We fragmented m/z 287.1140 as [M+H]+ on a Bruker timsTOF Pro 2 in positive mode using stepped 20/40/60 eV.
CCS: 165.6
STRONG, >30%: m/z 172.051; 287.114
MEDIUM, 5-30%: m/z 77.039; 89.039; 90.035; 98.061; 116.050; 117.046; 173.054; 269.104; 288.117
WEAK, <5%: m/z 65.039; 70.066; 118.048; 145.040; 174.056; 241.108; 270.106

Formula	C14H14N4O3
Smiles	O=C(O)C1CCN(C(=O)c2cnn(-c3ccccc3)n2)C1
